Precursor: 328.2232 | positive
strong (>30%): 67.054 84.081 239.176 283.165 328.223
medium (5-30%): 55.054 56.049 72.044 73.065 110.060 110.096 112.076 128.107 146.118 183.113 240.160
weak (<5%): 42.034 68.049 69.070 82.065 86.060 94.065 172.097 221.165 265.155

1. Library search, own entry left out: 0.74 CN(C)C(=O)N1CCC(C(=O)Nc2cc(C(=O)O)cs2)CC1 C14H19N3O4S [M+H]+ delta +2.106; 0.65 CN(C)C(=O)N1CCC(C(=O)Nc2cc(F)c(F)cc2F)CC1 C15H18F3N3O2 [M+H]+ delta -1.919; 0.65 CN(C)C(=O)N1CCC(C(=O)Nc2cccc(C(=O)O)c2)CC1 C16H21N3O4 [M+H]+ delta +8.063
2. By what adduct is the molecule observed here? [M+H]+
3. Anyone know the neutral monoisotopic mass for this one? 327.2158
4. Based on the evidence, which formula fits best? C16H29N3O4
5. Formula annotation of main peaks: 283.165 C14H23N2O4+, 239.176 C13H23N2O2+, 67.054 C5H7+
6. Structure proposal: CN(C)C(=O)N1CCC(C(=O)N2CC(CO)OC(C)(C)C2)CC1
7. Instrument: Orbitrap ID-X, MSn scans merged into one pseudo-MS2
8. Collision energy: merged NCE 20/30/40/60
